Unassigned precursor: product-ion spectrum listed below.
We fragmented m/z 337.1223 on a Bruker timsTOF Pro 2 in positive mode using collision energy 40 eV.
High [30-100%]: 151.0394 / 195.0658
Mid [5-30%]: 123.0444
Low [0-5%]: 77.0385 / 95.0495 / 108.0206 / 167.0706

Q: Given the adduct [M+H]+, what is the neutral mass? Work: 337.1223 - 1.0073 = 336.1150 Da.
Formula: C16H20N2O4S, +1.9 ppm, RDBE 8 (one of 78 candidates at 10 ppm).
Major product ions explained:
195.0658 C10H11O4+, loss of C6H10N2S
167.0706 C9H11O3+, loss of C7H10N2OS
151.0394 C8H7O3+, loss of C8H14N2OS
123.0444 C7H7O2+, loss of C9H14N2O2S
Hence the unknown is s1c(NC(=O)c2ccc(OC)c(OCCO)c2)nc(CC)c1C, corresponding to C16H20N2O4S.
